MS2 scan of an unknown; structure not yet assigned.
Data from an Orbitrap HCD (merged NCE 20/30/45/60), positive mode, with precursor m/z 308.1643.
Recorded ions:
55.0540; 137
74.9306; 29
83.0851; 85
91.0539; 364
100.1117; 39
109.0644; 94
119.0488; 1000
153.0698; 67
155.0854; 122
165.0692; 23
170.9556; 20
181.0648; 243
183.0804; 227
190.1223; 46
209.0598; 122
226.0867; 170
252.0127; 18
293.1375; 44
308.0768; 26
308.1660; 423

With [M+H]+ as the ion type, we get M = 308.1643 - 1.0073 = 307.1570.
At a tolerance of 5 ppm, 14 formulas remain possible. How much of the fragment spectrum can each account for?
C10H19F2N7O2 +0.6 ppm, 61%
C20H21NO2 -0.7 ppm, 96%
C13H18FN7O +4.4 ppm, 77%
C17H22FNO3 -4.4 ppm, 66%
Alternative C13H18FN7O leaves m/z 226.0867 unexplained; C20H21NO2 annotates it as C14H12NO2+.
C20H21NO2 explains the most fragment signal, so it is taken as the formula (-0.7 ppm, 11 rings plus double bonds).
Sub-formulas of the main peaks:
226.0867 C14H12NO2+, loss of C6H10
183.0804 C13H11O+, loss of C7H11NO
181.0648 C13H9O+, loss of C7H13NO
155.0854 C12H11+, loss of C8H11NO2
55.0540 C4H7+, loss of C16H15NO2
Product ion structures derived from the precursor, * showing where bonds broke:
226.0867 *NC(=O)Cc1coc2ccc3ccccc3c12
183.0804 *Cc1coc2ccc3ccccc3c12
181.0648 *Cc1coc2ccc3ccccc3c12
The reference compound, O=C(Cc1coc2ccc3ccccc3c12)NC1CCCCC1, has the formula C20H21NO2.
